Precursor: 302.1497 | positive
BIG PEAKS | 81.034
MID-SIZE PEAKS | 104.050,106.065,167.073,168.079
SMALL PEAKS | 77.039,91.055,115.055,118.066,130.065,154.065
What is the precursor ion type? [M+H]+
Formula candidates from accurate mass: C16H19N3O3 (-0.7 ppm), C13H23ClF3NO (+1.3 ppm), C9H16FN9O2 (+4.4 ppm), C13H26ClF2NS (-6.1 ppm), C10H21F2N3O5 (-8.3 ppm); 30 CHNOPSFCl formulas within 10 ppm
Proposed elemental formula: C16H19N3O3
Which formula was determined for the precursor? C16H20N3O3+
Label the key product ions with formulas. 167.073 C12H9N+; 130.065 C9H8N+; 106.065 C7H8N+; 104.050 C7H6N+; 91.055 C7H7+; 81.034 C5H5O+
Number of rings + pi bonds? 9
Molecular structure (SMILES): CCNC(=O)NC(=O)CN(Cc1ccco1)c1ccccc1
Title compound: 3-ethyl-1-(2-{[(furan-2-yl)methyl](phenyl)amino}acetyl)urea
Instrument: Bruker timsTOF Pro 2
Collision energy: 60 eV
Collision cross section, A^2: 169.4
